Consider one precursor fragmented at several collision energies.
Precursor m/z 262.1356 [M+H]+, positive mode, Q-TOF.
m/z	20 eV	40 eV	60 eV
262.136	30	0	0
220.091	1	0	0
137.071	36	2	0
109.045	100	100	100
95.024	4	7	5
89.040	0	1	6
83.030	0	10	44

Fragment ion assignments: 137.071 C7H9N2O+, 109.045 C7H6F+. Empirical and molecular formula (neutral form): C14H16FN3O. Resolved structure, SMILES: CC(C)n1cc(C(=O)NCc2ccc(F)cc2)cn1.
